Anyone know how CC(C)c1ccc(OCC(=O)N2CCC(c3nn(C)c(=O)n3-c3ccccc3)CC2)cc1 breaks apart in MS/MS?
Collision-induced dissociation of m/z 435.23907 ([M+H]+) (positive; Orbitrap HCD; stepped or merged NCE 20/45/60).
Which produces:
Peak m/z	I(rel) (%)	label
56.04938	4	C3H6N+
70.06495	6	C4H8N+
82.06494	4	C5H8N+
84.08060	5	C5H10N+
91.05407	7	C7H7+
96.08058	5	C6H10N+
107.04894	7	C7H7O+
149.09586	16	C10H13O+
188.08169	5	C10H10N3O+
202.09727	24	C11H12N3O+
228.11304	24	C13H14N3O+
257.13936	28	C14H17N4O+
259.15508	26	C14H19N4O+
271.15515	12	C15H19N4O+
299.14996	6	C16H19N4O2+
435.23843	100	C25H31N4O3+
